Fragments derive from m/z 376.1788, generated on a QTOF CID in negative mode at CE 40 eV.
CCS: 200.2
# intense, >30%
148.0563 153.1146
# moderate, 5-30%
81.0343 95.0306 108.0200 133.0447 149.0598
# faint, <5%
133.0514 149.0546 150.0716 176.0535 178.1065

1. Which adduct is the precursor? [M+HCOO]-
2. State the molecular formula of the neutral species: C17H22FN5O
3. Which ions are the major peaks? 153.1146 C7H13N4-, 148.0563 C9H7FN-, 95.0306 C6H4F-
4. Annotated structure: CN(C)CCn1cc(NC(=O)NC2CCc3cc(F)ccc32)cn1
